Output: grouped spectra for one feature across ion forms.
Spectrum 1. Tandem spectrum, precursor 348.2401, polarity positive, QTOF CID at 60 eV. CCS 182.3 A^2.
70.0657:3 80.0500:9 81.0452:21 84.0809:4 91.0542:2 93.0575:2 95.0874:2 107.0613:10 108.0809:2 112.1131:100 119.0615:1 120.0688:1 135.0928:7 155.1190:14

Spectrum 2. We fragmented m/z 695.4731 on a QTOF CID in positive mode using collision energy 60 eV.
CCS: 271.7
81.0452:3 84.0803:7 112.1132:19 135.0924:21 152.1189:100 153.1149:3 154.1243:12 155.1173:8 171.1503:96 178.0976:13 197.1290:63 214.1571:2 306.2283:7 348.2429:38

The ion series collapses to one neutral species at 347.2328 from 348.2401 as [M+H]+; 347.2329 from 695.4731 as [2M+H]+.
- Which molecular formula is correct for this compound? C18H29N5O2
- Main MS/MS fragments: from the [M+H]+ precursor, 155.1190 C8H15N2O+; 112.1131 C7H14N+; 107.0613 C6H7N2+; 81.0452 C4H5N2+; 80.0500 C5H6N+
- Structure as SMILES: CC(=O)N1CCC(CCNC(=O)N2CCCCC2c2cn[nH]c2)CC1
- Identified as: N-[2-(1-acetylpiperidin-4-yl)ethyl]-2-(1H-pyrazol-4-yl)piperidine-1-carboxamide
